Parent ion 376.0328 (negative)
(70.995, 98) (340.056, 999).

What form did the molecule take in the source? [M+Cl]-. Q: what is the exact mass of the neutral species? 341.0634. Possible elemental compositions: C17H12FN3O2S (-0.1 ppm), C7H16ClF3N5O3P (+0.8 ppm), C12H15F3NO5P (-1.7 ppm), C25H8FN (-2.0 ppm), C8H18ClF2N3O5S (+3.0 ppm); 48 CHNOPSFCl formulas within 5 ppm. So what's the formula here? C17H12FN3O2S. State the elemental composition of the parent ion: C17H12ClFN3O2S-. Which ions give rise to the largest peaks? 340.056 C17H11FN3O2S-. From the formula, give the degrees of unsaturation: 13. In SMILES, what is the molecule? Cc1nnsc1C(=O)Nc1ccc(C(=O)c2ccc(F)cc2)cc1. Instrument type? Orbitrap ID-X. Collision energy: NCE 15.
